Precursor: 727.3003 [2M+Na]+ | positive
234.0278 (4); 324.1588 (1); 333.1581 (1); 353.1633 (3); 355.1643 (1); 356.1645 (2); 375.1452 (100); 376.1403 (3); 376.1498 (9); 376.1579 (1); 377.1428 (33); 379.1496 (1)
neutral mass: 352.1554
formula: C18H25ClN2O3
instrument: Bruker timsTOF Pro 2
collision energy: 40 eV
ccs: 250.9
